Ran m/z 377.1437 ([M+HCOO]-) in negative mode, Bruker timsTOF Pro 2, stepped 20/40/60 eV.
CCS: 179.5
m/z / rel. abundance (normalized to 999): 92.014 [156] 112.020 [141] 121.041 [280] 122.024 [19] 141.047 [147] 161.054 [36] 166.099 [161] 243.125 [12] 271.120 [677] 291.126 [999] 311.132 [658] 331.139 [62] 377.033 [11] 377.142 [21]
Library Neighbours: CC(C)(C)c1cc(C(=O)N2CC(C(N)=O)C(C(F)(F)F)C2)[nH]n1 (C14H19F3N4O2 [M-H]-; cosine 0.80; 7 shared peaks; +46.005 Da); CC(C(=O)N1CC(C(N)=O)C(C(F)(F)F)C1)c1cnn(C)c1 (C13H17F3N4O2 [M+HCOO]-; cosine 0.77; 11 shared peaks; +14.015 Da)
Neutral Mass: 332.1460
Formula: C14H19F3N4O2
Fragments: 311.132 C14H17F2N4O2-; 291.126 C14H16FN4O2-; 271.120 C14H15N4O2-; 166.099 C8H12N3O-; 121.041 C6H5N2O-
Smiles: CC(C)n1ccc(CC(=O)N2CC(C(N)=O)C(C(F)(F)F)C2)n1
Name: rac-(3R,4R)-1-{2-[1-(propan-2-yl)-1H-pyrazol-3-yl]acetyl}-4-(trifluoromethyl)pyrrolidine-3-carboxamide
